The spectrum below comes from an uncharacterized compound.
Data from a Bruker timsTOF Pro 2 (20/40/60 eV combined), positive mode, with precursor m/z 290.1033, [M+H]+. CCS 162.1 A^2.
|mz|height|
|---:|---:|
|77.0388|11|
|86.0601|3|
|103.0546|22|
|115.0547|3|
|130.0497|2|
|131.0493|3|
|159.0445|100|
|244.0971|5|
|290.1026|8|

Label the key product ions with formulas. 244.0971 C14H14NO3+; 159.0445 C10H7O2+; 131.0493 C9H7O+; 103.0546 C8H7+; 77.0388 C6H5+. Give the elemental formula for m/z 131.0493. C9H7O+. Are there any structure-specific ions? 77.0388 = phenyl. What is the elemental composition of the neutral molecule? C15H15NO5. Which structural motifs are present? carboxylic acid, amide, benzene ring, morpholine, furan. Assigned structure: Cc1c(C(=O)N2CCOC(C(=O)O)C2)oc2ccccc12.
